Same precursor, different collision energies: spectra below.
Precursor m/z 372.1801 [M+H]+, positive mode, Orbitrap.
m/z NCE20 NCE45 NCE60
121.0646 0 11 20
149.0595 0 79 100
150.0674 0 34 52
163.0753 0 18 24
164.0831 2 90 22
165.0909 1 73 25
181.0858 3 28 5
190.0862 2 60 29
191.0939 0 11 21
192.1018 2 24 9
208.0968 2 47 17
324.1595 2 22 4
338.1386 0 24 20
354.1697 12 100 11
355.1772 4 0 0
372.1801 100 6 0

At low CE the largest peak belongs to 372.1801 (C21H26NO5+); by high CE, 149.0595 (C9H9O2+) is largest.
MolecularFormula: C21H25NO5. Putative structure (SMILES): COc1cc2c(cc1OC)C1Cc3ccc(OC)c(OC)c3C[N+]1([O-])CC2. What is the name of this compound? Corynoxidine. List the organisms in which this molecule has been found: Stephania rotunda, Stephania glabra and others.
